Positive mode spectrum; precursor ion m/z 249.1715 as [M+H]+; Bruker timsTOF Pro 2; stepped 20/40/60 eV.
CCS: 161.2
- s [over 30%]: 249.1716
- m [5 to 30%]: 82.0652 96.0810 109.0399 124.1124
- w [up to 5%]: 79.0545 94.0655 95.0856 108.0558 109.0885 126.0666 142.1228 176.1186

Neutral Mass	248.1637
Precursor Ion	C13H21N4O+
Fragments	124.1124 C8H14N+; 109.0399 C5H5N2O+; 108.0558 C5H6N3+; 96.0810 C6H10N+; 82.0652 C5H8N+
Formula	C13H20N4O
Rdbe	6
Groups	amide; tertiary amine; piperidine; pyrazole
Smiles	C1CN2CCC1C(C)(NC(=O)c1ccn(C)n1)C2
